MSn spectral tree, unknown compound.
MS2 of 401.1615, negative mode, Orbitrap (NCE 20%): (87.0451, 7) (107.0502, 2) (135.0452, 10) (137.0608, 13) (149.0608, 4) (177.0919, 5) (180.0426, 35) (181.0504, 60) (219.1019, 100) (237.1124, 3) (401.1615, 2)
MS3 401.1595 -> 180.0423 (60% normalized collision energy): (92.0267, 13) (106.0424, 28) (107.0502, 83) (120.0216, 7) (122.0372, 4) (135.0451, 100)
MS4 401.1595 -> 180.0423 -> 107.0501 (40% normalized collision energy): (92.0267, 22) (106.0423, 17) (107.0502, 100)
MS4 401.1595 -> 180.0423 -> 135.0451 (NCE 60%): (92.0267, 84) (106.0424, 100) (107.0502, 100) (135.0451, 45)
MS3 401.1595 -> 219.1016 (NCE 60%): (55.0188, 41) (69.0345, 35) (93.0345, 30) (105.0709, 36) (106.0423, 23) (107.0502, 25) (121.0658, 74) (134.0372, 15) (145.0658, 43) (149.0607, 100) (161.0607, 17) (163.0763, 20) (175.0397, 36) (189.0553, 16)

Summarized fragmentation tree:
C22H25O7- -(C13H17O3)-> C9H8O4- -(C2HO3)-> C7H7O-
C22H25O7- -(C13H17O3)-> C9H8O4- -(CHO2)-> C8H7O2-
C22H25O7- -(C9H10O4)-> C13H15O3-
{"adduct": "[M-H]-", "formula": "C22H26O7", "class": "Azaphilones", "smiles": "CCCC1=CC2=C(CO1)C(=O)C(C)(OC(=O)c1c(C)cc(OC)cc1O)C(O)C2"}
